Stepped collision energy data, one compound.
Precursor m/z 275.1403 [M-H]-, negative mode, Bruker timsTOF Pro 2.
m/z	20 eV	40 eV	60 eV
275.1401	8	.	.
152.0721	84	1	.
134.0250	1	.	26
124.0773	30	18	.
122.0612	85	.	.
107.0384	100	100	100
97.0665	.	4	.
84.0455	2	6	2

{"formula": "C15H20N2O3", "smiles": "COc1ccccc1NC(=O)CCCNC(=O)C1CC1"}
